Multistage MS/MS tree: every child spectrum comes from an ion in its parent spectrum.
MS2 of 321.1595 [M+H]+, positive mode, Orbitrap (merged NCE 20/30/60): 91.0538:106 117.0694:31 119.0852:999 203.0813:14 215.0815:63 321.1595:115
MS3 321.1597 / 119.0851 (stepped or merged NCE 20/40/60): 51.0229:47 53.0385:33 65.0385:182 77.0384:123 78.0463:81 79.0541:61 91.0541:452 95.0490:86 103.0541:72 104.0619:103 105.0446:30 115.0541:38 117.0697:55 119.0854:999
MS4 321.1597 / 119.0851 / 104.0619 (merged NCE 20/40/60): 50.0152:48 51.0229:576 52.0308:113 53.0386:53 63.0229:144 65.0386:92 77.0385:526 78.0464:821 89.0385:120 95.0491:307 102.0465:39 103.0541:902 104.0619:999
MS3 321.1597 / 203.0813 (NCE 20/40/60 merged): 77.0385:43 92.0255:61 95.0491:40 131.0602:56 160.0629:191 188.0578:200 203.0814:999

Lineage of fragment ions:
C20H21N2O2+, minus C11H10N2O2 gives C9H11+, minus CH3 gives C8H8+
C20H21N2O2+, minus C9H10 gives C11H11N2O2+
Formula: C20H20N2O2
Smiles: c1(OC)cccc(-c2ccc(=O)n(Cc3cc(C)ccc3C)n2)c1
